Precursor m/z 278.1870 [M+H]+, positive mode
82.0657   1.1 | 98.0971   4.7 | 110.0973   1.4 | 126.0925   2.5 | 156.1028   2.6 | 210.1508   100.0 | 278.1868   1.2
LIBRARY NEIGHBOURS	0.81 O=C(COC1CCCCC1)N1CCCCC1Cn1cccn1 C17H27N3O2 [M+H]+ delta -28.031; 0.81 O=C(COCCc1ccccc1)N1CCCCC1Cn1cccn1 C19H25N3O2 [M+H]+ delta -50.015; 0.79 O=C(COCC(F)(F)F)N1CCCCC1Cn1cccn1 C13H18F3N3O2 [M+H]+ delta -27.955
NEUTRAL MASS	277.1790
FORMULA	C15H23N3O2
PRECURSOR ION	C15H24N3O2+
FRAGMENTS	210.1508 C12H20NO2+; 98.0971 C6H12N+
SMILES	C1(Cn2cccn2)CCCCN1C(=O)COCCC=C
INSTRUMENT	Bruker timsTOF Pro 2
COLLISION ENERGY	20/40/60 eV combined
CCS	165.1
